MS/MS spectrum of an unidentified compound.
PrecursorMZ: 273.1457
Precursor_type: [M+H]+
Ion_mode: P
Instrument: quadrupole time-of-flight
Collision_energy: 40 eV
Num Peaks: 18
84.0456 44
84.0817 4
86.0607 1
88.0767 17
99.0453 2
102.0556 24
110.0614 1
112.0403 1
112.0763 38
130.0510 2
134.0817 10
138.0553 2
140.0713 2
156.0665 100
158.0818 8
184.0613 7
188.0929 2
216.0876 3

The [M+H]+ assignment implies a neutral mass of 273.1457 - 1.0073 = 272.1384 Da.
Mass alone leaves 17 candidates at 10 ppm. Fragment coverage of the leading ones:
C13H16N6O -0.5 ppm, 54%
C12H20N2O5 +4.4 ppm, 100%
C10H17FN6O2 -4.7 ppm, 96%
C10H22F2N2O2S +5.2 ppm, 63%
C11H21N4O2P -6.6 ppm, 96%
Chosen: C12H20N2O5. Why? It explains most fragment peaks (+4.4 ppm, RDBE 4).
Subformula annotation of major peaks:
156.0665 C7H10NO3+, loss of C5H11NO2
112.0763 C6H10NO+, loss of C6H11NO4
102.0556 C4H8NO2+, loss of C8H13NO3
88.0767 C4H10NO+, loss of C8H11NO4
84.0456 C4H6NO+, loss of C8H15NO4
Portions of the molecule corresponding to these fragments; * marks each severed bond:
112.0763 *C1CC(=O)N(CC)C1
88.0767 *CN(*)CCOC
The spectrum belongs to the C12H20N2O5 compound CCN1CC(C(=O)N(CCOC)CC(=O)O)CC1=O.
